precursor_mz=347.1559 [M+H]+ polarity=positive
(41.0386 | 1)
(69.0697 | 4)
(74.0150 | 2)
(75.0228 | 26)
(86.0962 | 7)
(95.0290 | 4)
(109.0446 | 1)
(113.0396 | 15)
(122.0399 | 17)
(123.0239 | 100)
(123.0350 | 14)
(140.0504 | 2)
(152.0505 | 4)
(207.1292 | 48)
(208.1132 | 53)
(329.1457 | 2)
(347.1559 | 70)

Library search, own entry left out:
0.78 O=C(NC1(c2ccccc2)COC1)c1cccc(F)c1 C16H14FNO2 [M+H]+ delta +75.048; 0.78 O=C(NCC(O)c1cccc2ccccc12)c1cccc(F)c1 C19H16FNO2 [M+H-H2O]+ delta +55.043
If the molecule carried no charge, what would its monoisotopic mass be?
346.1493
Formulas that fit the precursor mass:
C14H21ClF2N6 (+0.6 ppm), C15H27N2O3PS (+1.8 ppm), C19H20F2N2O2 (-1.9 ppm), C14H18N8O3 (-4.5 ppm), C10H22N10S2 (+4.6 ppm); 35 CHNOPSFCl formulas within 5 ppm
Empirical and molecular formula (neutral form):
C19H20F2N2O2
Peak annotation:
208.1132 C12H15FNO+, 207.1292 C12H16FN2+, 123.0239 C7H4FO+, 122.0399 C7H5FN+, 75.0228 C6H3+
Which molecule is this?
3-fluoro-N-{3-[(3-fluorobenzoyl)amino]-2,2-dimethylpropyl}benzamide
Resolved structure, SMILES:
CC(C)(CNC(=O)c1cccc(F)c1)CNC(=O)c1cccc(F)c1
MS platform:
Orbitrap ID-X, MSn scans merged into one pseudo-MS2
Collision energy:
stepped or merged NCE 15/20/30/40/60
